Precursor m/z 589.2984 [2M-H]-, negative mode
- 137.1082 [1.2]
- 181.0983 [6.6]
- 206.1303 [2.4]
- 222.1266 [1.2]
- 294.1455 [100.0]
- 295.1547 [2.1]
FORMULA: C14H21N3O4
FRAGMENTS: 294.1455 C14H20N3O4-
SMILES: CCCn1nc(C)c(C(=O)N2CCOC(C(=O)O)C2)c1C
INSTRUMENT: Bruker timsTOF Pro 2
COLLISION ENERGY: 60 eV
CCS: 234.3
